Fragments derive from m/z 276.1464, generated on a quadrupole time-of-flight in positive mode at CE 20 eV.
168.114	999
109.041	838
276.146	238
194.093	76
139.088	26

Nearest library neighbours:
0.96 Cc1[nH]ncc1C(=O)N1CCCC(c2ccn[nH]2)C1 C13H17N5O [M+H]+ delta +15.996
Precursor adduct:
[M+H]+
Formula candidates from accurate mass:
C8H20F3N5S (-0.1 ppm), C13H17N5O2 (+3.3 ppm), C8H15F2N9 (-9.9 ppm); 13 CHNOPSFCl formulas within 10 ppm
Formula:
C13H17N5O2
Which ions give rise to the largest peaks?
194.093 C9H12N3O2+; 168.114 C8H14N3O+; 109.041 C5H5N2O+
Structure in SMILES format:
c1(C)[nH]ncc1C(=O)N1CCCC(c2nc(C)no2)C1
